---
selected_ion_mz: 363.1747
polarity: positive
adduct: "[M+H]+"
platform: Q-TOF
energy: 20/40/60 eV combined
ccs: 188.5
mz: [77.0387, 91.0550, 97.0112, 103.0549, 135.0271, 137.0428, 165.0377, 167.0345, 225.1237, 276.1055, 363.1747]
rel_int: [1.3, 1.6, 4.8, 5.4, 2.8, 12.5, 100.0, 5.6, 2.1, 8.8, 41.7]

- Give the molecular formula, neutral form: C19H26N2O3S
- Which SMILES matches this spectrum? O=C(c1csc2c1CCCC2)N1CCCC(C(=O)N2CCOCC2)C1
